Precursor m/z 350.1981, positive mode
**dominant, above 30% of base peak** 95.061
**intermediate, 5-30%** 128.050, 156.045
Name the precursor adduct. [M+H]+. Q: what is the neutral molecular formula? C20H23N5O. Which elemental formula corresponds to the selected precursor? C20H24N5O+. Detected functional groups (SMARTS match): amide, tertiary amine, benzene ring, pyridine, pyrazole. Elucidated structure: Cn1cc(CN2CCCN(C(=O)c3cccc4cccnc34)CC2)cn1. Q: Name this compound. 8-{4-[(1-methyl-1H-pyrazol-4-yl)methyl]-1,4-diazepane-1-carbonyl}quinoline. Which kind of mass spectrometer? Bruker timsTOF Pro 2. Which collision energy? 60 eV. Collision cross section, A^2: 179.6.
